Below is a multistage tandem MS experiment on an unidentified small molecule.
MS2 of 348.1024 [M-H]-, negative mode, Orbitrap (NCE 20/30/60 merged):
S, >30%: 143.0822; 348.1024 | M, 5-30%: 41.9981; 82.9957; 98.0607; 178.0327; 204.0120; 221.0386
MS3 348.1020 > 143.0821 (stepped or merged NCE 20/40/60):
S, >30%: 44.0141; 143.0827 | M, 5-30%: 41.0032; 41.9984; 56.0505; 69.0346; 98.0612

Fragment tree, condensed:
C16H18N3O4S- -(C10H7NO2S)-> C6H11N2O2-
Molecular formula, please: C16H19N3O4S. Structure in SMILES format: c1(-c2cccs2)nc(CC(=O)N2CCC(O)(C(N)=O)CC2)c(C)o1.
